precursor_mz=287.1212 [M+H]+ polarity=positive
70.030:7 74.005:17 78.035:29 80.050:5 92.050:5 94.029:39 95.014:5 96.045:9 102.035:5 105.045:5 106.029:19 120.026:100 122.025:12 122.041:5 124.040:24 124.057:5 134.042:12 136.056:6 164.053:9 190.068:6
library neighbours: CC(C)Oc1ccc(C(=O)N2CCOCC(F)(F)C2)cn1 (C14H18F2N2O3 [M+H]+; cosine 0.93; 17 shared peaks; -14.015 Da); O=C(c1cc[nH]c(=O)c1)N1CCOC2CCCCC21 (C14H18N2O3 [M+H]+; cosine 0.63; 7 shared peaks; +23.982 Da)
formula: C13H16F2N2O3
fragments: 164.053 C6H8F2NO2+, 134.042 C5H6F2NO+, 124.057 C4H8F2NO+, 124.040 C6H6NO2+, 122.041 C4H6F2NO+, 120.026 C4H4F2NO+, 96.045 C5H6NO+, 70.030 C3H4NO+
smiles: N1(C(=O)c2ccc(OCC)nc2)CCOCC(F)(F)C1
instrument: Bruker timsTOF Pro 2
collision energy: 60 eV
ccs: 163.2
